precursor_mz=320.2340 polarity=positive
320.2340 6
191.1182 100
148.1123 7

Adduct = [M+H]+
Neutral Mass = 319.2260
Formula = C18H29N3O2
Groups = urea; pyridine; morpholine
Smiles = C1N(C(=O)NC(c2ncccc2C)C(C)C)CCOC1(C)CC
Instrument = Bruker timsTOF Pro 2
Collision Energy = 20 eV
Ccs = 180.3
